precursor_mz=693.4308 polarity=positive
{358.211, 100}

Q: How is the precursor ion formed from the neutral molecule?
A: [2M+Na]+
Q: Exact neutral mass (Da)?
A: 335.2209
Q: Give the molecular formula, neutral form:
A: C18H29N3O3
Q: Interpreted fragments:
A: 358.211 C18H29N3NaO3+
Q: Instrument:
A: Bruker timsTOF Pro 2
Q: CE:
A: 20/40/60 eV combined
Q: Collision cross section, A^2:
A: 254.9
